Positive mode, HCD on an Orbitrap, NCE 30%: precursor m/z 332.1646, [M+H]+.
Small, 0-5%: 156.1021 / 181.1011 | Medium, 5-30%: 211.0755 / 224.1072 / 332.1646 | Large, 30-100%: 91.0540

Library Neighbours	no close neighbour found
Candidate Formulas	C22H21NO2 (+0.3 ppm), C14H22F5NO2 (+0.8 ppm), C9H26ClN7O2S (+4.8 ppm); 21 CHNOPSFCl formulas within 5 ppm
Formula	C22H21NO2
Fragments	224.1072 C15H14NO+; 211.0755 C14H11O2+; 91.0540 C7H7+
Smiles	CN(Cc1ccccc1)C(=O)c1ccc(OCc2ccccc2)cc1
Name	N-benzyl-4-(benzyloxy)-N-methylbenzamide
